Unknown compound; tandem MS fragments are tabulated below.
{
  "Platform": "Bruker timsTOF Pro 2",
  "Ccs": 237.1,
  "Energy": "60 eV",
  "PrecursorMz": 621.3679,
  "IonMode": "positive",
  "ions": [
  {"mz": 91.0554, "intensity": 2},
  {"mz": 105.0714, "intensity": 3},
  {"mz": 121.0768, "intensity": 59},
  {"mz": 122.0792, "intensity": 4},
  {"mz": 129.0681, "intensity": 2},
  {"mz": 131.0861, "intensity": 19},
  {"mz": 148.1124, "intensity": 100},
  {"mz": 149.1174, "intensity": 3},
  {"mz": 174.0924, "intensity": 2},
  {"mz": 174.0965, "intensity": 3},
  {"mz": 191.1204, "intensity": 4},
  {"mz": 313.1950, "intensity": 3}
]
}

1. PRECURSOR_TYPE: [2M+H]+
2. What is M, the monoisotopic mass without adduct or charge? 310.1794
3. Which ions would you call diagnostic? 91.0554 = benzyl/tropylium
4. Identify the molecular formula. C18H22N4O
5. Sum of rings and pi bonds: 10
6. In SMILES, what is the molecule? CC1c2ccccc2CCN1C(=O)NC1CCc2cn[nH]c2C1
